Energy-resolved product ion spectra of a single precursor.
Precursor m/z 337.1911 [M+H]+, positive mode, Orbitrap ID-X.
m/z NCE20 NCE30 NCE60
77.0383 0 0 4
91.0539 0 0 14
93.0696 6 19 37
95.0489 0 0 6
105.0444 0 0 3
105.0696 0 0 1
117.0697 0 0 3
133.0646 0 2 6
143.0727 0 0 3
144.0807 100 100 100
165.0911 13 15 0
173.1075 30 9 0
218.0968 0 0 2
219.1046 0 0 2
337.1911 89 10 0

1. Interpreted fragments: 165.0911 C10H13O2+, 144.0807 C10H10N+, 93.0696 C7H9+, 91.0539 C7H7+
2. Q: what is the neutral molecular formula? C21H24N2O2
3. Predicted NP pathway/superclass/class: Alkaloids; Tryptophan alkaloids; Iboga type
4. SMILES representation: CCC1=CC2CN3CCc4c([nH]c5ccccc45)C(C(=O)OC)(C2)C13
5. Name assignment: Catharanthine
6. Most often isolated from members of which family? Apocynaceae
